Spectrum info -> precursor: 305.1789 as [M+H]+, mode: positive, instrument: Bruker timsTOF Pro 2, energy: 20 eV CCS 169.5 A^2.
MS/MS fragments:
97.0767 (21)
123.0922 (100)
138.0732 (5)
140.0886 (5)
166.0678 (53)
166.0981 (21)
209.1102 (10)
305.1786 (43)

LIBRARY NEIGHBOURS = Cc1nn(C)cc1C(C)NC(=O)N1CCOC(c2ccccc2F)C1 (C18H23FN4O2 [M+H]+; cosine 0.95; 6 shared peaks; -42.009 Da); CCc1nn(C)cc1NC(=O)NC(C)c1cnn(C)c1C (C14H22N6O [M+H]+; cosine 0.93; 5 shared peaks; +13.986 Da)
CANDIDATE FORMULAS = C15H26ClFN2O (-0.5 ppm), C13H22F2N4O2 (+1.8 ppm), C16H29FS2 (+7.1 ppm), C19H20N4 (+9.3 ppm); 16 CHNOPSFCl formulas within 10 ppm
FORMULA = C13H22F2N4O2
FRAGMENTS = 209.1102 C8H15F2N2O2+; 166.0678 C6H10F2NO2+; 140.0886 C5H12F2NO+; 138.0732 C5H10F2NO+; 123.0922 C7H11N2+; 97.0767 C5H9N2+
RDBE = 4
SMILES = COCCN(CC(F)F)C(=O)NC(C)c1cn(C)nc1C
